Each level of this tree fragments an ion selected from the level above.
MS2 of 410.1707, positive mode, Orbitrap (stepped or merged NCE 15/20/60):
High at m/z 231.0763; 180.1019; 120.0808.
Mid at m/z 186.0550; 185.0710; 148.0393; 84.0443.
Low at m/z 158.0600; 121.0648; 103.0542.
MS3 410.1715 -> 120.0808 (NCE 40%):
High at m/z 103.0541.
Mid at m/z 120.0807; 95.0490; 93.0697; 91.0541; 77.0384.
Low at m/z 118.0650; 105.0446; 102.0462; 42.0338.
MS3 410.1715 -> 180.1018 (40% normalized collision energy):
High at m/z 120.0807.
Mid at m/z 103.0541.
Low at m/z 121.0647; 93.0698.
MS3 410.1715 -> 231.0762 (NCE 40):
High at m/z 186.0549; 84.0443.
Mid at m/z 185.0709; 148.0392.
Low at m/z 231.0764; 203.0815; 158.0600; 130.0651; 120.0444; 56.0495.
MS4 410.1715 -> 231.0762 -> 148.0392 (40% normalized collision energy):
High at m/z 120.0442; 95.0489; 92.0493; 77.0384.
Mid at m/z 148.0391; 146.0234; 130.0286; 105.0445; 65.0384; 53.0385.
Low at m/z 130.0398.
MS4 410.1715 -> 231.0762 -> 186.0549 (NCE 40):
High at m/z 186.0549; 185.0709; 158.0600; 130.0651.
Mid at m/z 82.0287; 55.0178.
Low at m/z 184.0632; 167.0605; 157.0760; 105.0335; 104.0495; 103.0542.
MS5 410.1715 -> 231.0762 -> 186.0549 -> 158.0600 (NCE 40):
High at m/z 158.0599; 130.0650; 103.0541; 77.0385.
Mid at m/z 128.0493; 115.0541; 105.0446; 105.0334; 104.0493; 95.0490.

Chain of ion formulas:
C22H24N3O5+ -(C14H14N2O5)-> C8H10N+
C22H24N3O5+ -(C12H10N2O3)-> C10H14NO2+
C22H24N3O5+ -(C10H13NO2)-> C12H11N2O3+ -(C4H5NO)-> C8H6NO2+
C22H24N3O5+ -(C10H13NO2)-> C12H11N2O3+ -(CH3NO)-> C11H8NO2+ -(CO)-> C10H8NO+
Adduct	[M+H]+
Formula	C22H23N3O5
Smiles	COC(=O)C(Cc1ccccc1)NC(=O)CCC1NC(=O)c2ccccc2NC1=O
